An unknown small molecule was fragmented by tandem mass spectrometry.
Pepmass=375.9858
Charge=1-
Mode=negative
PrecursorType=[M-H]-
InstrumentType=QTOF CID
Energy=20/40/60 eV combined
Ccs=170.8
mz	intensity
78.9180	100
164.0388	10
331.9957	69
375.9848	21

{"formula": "C13H16BrNO5S", "smiles": "Cc1c(C(=O)O)cc(Br)cc1S(=O)(=O)NCC1CCCO1"}
